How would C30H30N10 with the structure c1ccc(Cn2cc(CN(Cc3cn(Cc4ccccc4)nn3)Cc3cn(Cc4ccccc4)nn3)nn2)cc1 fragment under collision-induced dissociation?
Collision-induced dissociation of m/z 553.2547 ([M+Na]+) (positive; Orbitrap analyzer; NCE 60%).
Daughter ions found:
86.060 11
91.054 22
209.080 27
223.096 10
234.100 7
235.096 5
262.106 100
380.160 29
